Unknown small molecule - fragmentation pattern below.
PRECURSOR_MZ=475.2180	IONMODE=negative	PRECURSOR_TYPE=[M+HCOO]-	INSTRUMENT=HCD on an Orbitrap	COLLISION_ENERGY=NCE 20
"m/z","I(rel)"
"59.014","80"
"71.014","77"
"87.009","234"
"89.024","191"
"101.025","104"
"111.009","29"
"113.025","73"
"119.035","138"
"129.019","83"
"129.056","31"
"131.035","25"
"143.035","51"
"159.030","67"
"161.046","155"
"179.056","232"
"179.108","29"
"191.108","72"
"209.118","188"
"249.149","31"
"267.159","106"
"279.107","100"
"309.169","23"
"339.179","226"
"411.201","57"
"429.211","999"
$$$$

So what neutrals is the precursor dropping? CH2O2 (formic acid from the adduct) to 429.211. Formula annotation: C21H34O9. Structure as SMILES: C1(=O)CC2C(=C1C)CC(O)(C(C)(C)O)C(OC1OC(CO)C(O)C(O)C1O)CC2C. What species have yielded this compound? Gardenia jasminoides.
